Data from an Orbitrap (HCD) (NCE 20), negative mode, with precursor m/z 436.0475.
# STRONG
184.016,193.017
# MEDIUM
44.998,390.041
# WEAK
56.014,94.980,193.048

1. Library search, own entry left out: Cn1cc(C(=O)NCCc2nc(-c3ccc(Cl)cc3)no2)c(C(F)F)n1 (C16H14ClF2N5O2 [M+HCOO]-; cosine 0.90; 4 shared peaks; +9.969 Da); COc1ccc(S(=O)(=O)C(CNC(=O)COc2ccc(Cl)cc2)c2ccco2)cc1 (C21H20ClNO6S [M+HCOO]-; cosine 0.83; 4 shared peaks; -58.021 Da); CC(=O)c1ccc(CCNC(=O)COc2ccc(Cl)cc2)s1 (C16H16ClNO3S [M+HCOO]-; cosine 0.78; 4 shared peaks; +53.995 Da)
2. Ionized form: [M+HCOO]-
3. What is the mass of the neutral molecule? 391.0490
4. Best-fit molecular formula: C18H15Cl2N3O3
5. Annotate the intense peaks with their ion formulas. 390.041 C18H14Cl2N3O3-; 193.017 C9H6ClN2O-; 184.016 C8H7ClNO2-
6. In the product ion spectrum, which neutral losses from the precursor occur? CH2O2 (formic acid from the adduct) to 390.041
7. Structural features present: amide; methoxy; benzene ring; aryl chloride
8. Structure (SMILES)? Clc1cccc(-c2noc(CCNC(=O)c3ccc(Cl)c(OC)c3)n2)c1
